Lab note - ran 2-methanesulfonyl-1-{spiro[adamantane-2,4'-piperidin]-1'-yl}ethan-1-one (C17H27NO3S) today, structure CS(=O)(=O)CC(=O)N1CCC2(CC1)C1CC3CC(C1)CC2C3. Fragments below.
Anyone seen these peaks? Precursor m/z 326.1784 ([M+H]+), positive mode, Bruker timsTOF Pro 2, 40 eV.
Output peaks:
    95.0860 | 4
    107.0864 | 4
    133.1018 | 5
    149.1217 | 5
    161.1332 | 9
    162.1400 | 8
    188.1565 | 5
    189.1645 | 12
    190.1600 | 21
    204.1754 | 5
    206.1911 | 26
    218.1547 | 9
    219.1625 | 28
    232.1705 | 37
    247.1936 | 9
    262.1808 | 6
    264.1966 | 5
    326.1791 | 100
CCS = 178.4
